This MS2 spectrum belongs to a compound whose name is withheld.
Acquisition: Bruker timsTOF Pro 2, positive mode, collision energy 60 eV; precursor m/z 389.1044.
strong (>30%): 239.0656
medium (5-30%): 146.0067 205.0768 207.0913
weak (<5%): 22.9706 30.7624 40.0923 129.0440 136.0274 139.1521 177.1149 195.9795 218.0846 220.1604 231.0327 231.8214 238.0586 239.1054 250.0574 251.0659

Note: [M+Na]+ assumed; M = 389.1044 - 22.9892 = 366.1152 Da.
Formula: C19H18N4O2S, +0.4 ppm, RDBE 13 (one of 121 candidates at 10 ppm).
Which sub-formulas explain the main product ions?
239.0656 C14H11N2S+, loss of C5H7N2NaO2
146.0067 C8H4NS+, loss of C11H14N3NaO2
Structural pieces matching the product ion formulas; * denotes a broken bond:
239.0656 *Sc1nnc(-c2ccccc2)c2ccccc12
So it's CNC(=O)NC(=O)CCSc1nnc(-c2ccccc2)c2ccccc12, which fits C19H18N4O2S.
